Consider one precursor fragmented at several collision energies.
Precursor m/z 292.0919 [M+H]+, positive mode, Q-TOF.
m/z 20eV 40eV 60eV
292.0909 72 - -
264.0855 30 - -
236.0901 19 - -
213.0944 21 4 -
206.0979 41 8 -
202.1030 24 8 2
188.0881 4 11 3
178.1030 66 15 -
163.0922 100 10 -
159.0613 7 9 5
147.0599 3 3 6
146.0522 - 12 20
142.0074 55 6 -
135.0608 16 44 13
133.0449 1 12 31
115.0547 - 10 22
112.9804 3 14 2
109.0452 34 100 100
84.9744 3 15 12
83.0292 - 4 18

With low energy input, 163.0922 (C11H12F+) is the prominent product ion; with high energy input, 109.0452 (C7H6F+) is.
Which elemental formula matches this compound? C14H14FN3OS. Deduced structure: O=C(c1csnn1)N1CCCC1Cc1cccc(F)c1. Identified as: 4-{2-[(3-fluorophenyl)methyl]pyrrolidine-1-carbonyl}-1,2,3-thiadiazole.
